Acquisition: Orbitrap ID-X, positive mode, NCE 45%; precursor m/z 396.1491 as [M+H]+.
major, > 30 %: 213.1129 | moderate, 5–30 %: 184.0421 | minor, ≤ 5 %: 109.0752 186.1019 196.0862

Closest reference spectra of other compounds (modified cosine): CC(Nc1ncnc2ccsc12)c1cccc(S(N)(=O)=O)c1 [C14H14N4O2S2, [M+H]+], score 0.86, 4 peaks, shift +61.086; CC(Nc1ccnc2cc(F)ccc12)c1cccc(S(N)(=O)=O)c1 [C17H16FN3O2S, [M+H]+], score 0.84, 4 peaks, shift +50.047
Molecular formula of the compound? C20H21N5O2S
State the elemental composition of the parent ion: C20H22N5O2S+
Main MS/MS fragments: 213.1129 C12H13N4+; 184.0421 C8H10NO2S+
Structure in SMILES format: CC(Nc1nc(-c2cccnc2)nc2c1CCC2)c1cccc(S(N)(=O)=O)c1
